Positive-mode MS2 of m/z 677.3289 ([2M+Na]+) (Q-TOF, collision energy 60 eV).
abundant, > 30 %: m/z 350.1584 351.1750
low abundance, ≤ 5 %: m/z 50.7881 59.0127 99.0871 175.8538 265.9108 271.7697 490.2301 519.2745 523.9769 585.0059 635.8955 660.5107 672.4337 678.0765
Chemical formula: C17H21N5O2. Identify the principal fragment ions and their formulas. 350.1584 C17H21N5NaO2+. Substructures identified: amide, pyridine, morpholine, pyrazole. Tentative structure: O=C(Nc1ccc(N2CCOCC2)cn1)c1[nH]nc2c1CCCC2.
